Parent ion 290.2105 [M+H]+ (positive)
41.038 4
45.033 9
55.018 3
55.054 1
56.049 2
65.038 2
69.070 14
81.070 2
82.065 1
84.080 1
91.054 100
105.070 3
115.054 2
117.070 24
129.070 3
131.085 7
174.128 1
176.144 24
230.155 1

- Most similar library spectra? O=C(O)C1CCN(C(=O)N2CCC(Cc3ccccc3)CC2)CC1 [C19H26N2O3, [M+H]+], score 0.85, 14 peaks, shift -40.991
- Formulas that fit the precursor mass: C13H28ClN5 (-0.3 ppm), C11H24FN7O (+2.0 ppm), C18H27NO2 (-3.3 ppm)
- Determine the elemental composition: C18H27NO2
- Substructures: amide; alcohol; benzene ring; piperidine
- SMILES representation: CC(C)C(O)CC(=O)N1CCC(Cc2ccccc2)CC1
- Instrument: Orbitrap ID-X
- CE: NCE 60
